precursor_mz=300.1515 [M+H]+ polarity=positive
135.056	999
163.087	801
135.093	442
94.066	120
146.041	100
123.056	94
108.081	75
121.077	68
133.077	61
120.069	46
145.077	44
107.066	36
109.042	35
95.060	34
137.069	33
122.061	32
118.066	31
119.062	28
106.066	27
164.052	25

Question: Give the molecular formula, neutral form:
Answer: C17H18FN3O
Question: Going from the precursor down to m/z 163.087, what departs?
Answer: C8H8FN
Question: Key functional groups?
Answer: amide; benzene ring; pyrazole; aryl fluoride
Question: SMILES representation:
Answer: O=C(c1cn(C)nc1C1CCC1)N1CCc2cc(F)ccc21
Question: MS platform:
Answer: Bruker timsTOF Pro 2
Question: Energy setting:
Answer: 40 eV
Question: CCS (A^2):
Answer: 170.7
